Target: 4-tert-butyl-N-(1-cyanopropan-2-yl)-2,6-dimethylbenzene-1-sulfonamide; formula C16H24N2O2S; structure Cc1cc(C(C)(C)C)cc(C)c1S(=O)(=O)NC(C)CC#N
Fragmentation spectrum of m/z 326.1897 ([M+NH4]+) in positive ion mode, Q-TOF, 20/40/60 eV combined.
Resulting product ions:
Major [over 30%]:
161.133 [C12H17+],225.095 [C12H17O2S+]
Moderate [5 to 30%]:
91.054,105.070 [C8H9+],119.086,131.086,133.101,146.109 [C11H14+],189.139
Minor [up to 5%]:
117.070,118.078,121.101,179.143,212.075 [C10H14NO2S+]
